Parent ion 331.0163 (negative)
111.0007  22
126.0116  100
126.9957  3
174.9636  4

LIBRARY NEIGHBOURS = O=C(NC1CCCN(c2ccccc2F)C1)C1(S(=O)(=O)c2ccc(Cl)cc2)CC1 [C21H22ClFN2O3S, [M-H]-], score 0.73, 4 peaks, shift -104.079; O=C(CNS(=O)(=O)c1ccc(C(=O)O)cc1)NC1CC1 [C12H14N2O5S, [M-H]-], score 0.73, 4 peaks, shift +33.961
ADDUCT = [M-H]-
FORMULA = C12H13ClN2O5S
FRAGMENTS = 174.9636 C6H4ClO2S-, 126.9957 C6H4ClO-, 111.0007 C6H4Cl-
RDBE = 7
SMILES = NC(=O)C1CCCN1S(=O)(=O)c1ccc(C(=O)O)c(Cl)c1
NAME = 4-{[(2R)-2-carbamoylpyrrolidin-1-yl]sulfonyl}-2-chlorobenzoic acid
INSTRUMENT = Bruker timsTOF Pro 2
COLLISION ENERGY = 60 eV
CCS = 173.7
